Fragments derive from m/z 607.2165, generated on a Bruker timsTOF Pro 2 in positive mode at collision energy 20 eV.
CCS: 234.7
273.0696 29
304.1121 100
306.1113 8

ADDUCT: [2M+H]+
FORMULA: C15H17N3O2S
